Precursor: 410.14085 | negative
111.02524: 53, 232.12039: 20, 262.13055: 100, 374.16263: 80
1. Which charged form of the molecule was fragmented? [M+Cl]-
2. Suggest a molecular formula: C18H22FN5O3
3. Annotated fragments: 374.16263 C18H21FN5O3-; 262.13055 C12H16N5O2-; 232.12039 C11H14N5O-; 111.02524 C6H4FO-
4. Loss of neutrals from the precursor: ClH (hydrogen chloride) to 374.16263
5. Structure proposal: CC(C)(C)n1ncc2c(=O)[nH]c(NCC(O)COc3ccc(F)cc3)nc21
6. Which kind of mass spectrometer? Orbitrap ID-X, MSn scans merged into one pseudo-MS2
7. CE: merged NCE 15/20/40/60
